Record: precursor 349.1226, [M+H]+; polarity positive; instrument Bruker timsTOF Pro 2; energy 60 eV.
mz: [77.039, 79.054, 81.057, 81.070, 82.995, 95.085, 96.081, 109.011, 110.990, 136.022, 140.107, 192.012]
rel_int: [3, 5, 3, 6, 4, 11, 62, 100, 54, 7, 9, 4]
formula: C17H20N2O4S
fragments: 140.107 C8H14NO+; 136.022 C7H6NS+; 96.081 C6H10N+; 95.085 C7H11+; 81.070 C6H9+
smiles: O=C(O)CCC1CCCN(C(=O)Cc2coc(-c3cccs3)n2)C1
